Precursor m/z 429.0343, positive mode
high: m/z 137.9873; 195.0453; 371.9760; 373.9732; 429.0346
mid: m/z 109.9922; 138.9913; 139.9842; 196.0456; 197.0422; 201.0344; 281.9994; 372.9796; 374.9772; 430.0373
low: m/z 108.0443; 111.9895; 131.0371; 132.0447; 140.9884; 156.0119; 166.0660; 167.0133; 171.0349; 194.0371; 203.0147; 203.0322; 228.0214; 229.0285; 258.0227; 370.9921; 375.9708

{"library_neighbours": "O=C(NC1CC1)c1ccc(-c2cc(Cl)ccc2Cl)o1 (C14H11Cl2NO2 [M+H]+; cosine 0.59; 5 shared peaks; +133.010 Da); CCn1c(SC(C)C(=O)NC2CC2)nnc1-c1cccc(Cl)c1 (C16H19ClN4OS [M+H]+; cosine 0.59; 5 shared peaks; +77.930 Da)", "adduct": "[M+H]+", "formula": "C17H17ClN2O5S2", "precursor_ion": "C17H18ClN2O5S2+", "fragments": "371.9760 C14H11ClNO5S2+; 258.0227 C13H8NO3S+; 194.0371 C10H9ClNO+", "smiles": "CS(=O)(=O)c1ccc(NS(=O)(=O)c2ccc(Cl)c(C(=O)N3CCC3)c2)cc1", "instrument": "Bruker timsTOF Pro 2", "collision_energy": "20/40/60 eV combined", "ccs": "186.1"}
